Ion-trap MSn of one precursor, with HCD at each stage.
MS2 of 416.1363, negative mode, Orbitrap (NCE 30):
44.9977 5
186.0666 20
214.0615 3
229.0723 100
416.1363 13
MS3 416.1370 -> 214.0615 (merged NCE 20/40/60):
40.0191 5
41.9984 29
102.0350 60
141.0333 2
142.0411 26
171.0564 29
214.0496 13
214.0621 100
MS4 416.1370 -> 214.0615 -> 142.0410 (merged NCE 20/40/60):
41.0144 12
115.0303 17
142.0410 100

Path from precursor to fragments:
C22H18N5O4- -(C11H10N2O2)-> C11H8N3O2- -(C3H4O2)-> C8H4N3-
adduct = [M-H]-
formula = C22H19N5O4
smiles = CC1(c2cccc(-c3noc(CN4CCc5ccccc5C4=O)n3)c2)NC(=O)NC1=O
